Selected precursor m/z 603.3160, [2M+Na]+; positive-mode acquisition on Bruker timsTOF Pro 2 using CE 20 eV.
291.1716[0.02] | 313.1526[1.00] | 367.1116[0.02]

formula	C16H22N2O3
fragments	313.1526 C16H22N2NaO3+
